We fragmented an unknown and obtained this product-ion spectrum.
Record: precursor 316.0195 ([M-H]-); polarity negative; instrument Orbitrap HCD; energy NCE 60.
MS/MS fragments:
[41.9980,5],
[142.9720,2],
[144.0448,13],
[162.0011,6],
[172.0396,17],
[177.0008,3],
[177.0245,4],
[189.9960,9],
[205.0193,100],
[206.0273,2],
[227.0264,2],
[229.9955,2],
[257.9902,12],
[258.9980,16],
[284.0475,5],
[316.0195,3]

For [M-H]- the neutral molecule weighs 316.0195 + 1.0073 = 317.0268.
37 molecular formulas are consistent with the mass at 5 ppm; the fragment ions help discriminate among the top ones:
C15H12NO3PS -2.4 ppm, 99%
C16H12ClNO2S -3.0 ppm, 100%
C7H14ClFN5O2PS -3.3 ppm, 100%
C11H9F2N3O4S -4.4 ppm, 99%
Tie-break: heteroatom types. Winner C16H12ClNO2S (-3.0 ppm, RDBE 11); runner-up C7H14ClFN5O2PS needs more element kinds.
Interpretation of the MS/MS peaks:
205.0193 C10H7NO2S-, loss of C6H4Cl
189.9960 C9H4NO2S-, loss of C7H7Cl
177.0245 C9H7NOS-, loss of C7H4ClO
172.0396 C10H6NO2-, loss of C6H5ClS
162.0011 C8H4NOS-, loss of C8H7ClO
144.0448 C9H6NO-, loss of C7H5ClOS
41.9980 CNO-, loss of C15H11ClOS; cyanate
It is 3-[(4-chlorophenyl)sulfanyl]-4-hydroxy-1-methyl-2(1H)-quinolinone, C16H12ClNO2S; SMILES string Cn1c(=O)c(Sc2ccc(Cl)cc2)c(O)c2ccccc21.
